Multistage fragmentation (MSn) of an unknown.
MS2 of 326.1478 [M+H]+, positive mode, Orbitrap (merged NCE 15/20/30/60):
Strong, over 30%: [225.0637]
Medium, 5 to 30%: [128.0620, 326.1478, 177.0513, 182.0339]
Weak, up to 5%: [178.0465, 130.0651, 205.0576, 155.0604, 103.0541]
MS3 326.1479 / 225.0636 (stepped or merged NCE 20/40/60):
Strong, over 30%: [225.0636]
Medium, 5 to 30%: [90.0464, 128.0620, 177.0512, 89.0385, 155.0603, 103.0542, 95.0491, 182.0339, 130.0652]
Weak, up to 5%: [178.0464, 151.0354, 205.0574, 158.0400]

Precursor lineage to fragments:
C16H19F3N3O+, minus C5H11NO gives C11H8F3N2+
- Provide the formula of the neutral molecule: C16H18F3N3O
- Identify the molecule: N-({4-[3-(trifluoromethyl)-1H-pyrazol-1-yl]phenyl}methyl)oxan-4-amine
- Structural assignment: FC(F)(F)c1ccn(-c2ccc(CNC3CCOCC3)cc2)n1
